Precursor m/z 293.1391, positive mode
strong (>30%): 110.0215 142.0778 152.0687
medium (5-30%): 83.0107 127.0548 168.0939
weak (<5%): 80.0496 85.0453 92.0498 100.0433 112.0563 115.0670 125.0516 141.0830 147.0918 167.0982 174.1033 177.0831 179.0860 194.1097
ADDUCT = [M+H]+
NEUTRAL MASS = 292.1311
CANDIDATE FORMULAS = C12H16F4N4 (+2.4 ppm), C14H22F2O2S (+3.3 ppm), C13H24O5S (-9.0 ppm); 25 CHNOPSFCl formulas within 10 ppm
FORMULA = C12H16F4N4
FRAGMENTS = 168.0939 C8H11FN3+; 152.0687 C6H9F3N+; 142.0778 C6H9FN3+; 110.0215 C3H3F3N+; 83.0107 C2H2F3+
SMILES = c1(F)c(CC)ncnc1NC1CC(NCC(F)(F)F)C1
NAME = N1-(6-ethyl-5-fluoropyrimidin-4-yl)-N3-(2,2,2-trifluoroethyl)cyclobutane-1,3-diamine
INSTRUMENT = Bruker timsTOF Pro 2
COLLISION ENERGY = 40 eV
CCS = 162.0
